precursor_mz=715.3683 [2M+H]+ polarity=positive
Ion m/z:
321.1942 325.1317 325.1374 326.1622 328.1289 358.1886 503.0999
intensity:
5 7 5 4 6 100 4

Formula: C18H23N5O3
Fragments: 358.1886 C18H24N5O3+, 326.1622 C17H20N5O2+
Groups: amide, methoxy, pyridine, pyrrolidine, pyrimidine
Name: 2-(dimethylamino)-6-[1-(5-methoxy-4-methylpyridine-3-carbonyl)pyrrolidin-3-yl]pyrimidin-4-ol
Smiles: COc1cncc(C(=O)N2CCC(c3cc(O)nc(N(C)C)n3)C2)c1C
Instrument: Bruker timsTOF Pro 2
Collision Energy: 20 eV
Ccs: 246.1
